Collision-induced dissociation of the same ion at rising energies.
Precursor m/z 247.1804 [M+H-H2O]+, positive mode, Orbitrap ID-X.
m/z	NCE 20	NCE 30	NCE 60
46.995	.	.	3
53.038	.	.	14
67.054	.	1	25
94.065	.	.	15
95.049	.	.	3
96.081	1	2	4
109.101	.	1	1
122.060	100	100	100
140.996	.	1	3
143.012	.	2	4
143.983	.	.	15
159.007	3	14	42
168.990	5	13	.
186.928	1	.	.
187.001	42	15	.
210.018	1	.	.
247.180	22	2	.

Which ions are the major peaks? 122.060 C7H8NO+; 94.065 C6H8N+; 67.054 C5H7+; 53.038 C4H5+. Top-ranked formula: C15H24N2O2. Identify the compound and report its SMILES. Cc1ccc(C(=O)NCC2(O)CCCCCC2)n1C.
